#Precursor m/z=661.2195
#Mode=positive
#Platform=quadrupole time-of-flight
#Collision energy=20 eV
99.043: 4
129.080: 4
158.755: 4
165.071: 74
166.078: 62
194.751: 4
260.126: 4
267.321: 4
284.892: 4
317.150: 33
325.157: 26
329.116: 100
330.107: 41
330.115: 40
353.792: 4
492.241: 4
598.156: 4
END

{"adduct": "[2M+H]+", "neutral_mass": "330.1072", "precursor_ion": "C28H45N4O6S4+", "formula": "C14H22N2O3S2", "rdbe": "5", "groups": "amide; sulfonamide; thiophene", "smiles": "CCS(=O)(=O)NCC(=O)NCc1cc2c(s1)CCCCC2", "name": "N-({4H,5H,6H,7H,8H-cyclohepta[b]thiophen-2-yl}methyl)-2-ethanesulfonamidoacetamide"}
